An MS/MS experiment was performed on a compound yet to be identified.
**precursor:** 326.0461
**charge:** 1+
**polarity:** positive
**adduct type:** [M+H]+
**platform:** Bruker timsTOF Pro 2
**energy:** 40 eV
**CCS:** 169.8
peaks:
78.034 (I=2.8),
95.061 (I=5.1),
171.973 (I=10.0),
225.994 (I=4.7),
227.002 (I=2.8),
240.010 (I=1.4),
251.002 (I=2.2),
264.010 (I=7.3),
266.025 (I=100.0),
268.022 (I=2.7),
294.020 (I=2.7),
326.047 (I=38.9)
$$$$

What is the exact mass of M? 325.0385
Which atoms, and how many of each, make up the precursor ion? C14H14Cl2N3O2+
Precursor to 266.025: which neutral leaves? C2H4O2
Which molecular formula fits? C14H13Cl2N3O2
Any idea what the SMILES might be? COC(=O)C1CCn2c(nnc2-c2ccc(Cl)cc2Cl)C1
Q: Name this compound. methyl 3-(2,4-dichlorophenyl)-5H,6H,7H,8H-[1,2,4]triazolo[4,3-a]pyridine-7-carboxylate
